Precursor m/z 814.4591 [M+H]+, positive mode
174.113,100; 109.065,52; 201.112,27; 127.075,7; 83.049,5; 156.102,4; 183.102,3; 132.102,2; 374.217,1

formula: C41H67NO15
np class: Polyketides > Macrolides
smiles: CCC(=O)OC1CC(=O)OC(C)CC=CC=CC(O)C(C)CC(CC=O)C(OC2OC(C)C(OC3CC(C)(O)C(OC(=O)CC)C(C)O3)C(N(C)C)C2O)C1OC
name: Midecamycin
reported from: Streptomyces mycarofaciens, Streptomyces fradiae
instrument: Orbitrap ID-X
collision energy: 20% (normalized)
